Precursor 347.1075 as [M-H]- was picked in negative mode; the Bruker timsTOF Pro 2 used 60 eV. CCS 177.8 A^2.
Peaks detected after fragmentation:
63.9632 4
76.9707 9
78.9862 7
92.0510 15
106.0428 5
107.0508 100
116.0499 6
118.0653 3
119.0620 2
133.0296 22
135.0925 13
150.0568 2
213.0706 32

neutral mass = 348.1144
precursor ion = C17H19N2O4S-
fragments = 213.0706 C9H13N2O2S-; 135.0925 C8H11N2-; 133.0296 C8H5O2-; 116.0499 C8H6N-; 107.0508 C7H7O-; 92.0510 C6H6N-; 78.9862 CH3O2S-; 76.9707 CHO2S-
formula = C17H20N2O4S
rdbe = 9
groups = amide; phenol; aniline nitrogen; sulfonamide; benzene ring
smiles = CC(NC(=O)Cc1ccccc1O)c1ccccc1NS(C)(=O)=O
name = 2-(2-hydroxyphenyl)-N-[1-(2-methanesulfonamidophenyl)ethyl]acetamide
